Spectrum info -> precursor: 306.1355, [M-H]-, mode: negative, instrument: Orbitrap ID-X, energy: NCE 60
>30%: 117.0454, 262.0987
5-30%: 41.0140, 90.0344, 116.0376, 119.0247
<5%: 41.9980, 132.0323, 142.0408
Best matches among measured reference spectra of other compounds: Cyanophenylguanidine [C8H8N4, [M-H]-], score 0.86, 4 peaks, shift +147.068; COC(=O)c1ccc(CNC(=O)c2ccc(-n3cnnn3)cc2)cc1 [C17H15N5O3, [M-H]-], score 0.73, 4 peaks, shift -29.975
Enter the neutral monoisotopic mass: 307.1433
Formula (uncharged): C17H17N5O
Main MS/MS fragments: 90.0344 C6H4N-
Propose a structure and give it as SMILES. CC(C)c1ccc(NC(=O)c2cccc(-n3cnnn3)c2)cc1
